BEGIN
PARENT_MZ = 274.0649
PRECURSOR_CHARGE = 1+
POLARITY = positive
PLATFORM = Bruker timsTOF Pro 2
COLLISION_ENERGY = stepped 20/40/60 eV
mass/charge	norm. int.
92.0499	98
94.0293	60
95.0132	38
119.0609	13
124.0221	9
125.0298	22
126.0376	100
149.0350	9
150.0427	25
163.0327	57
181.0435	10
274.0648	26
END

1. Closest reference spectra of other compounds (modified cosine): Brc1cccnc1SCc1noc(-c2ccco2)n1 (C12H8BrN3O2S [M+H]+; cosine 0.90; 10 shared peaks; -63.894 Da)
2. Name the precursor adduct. [M+H]+
3. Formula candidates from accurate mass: C13H11N3O2S (+1.6 ppm), C12H13ClFNO3 (+3.0 ppm), C10H9F6NO (-4.4 ppm), C8H11F4N3OS (+6.3 ppm); 34 CHNOPSFCl formulas within 10 ppm
4. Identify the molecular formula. C13H11N3O2S
5. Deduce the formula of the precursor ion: C13H12N3O2S+
6. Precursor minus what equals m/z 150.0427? C6H6NS
7. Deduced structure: Cc1cccnc1SCc1noc(-c2ccco2)n1
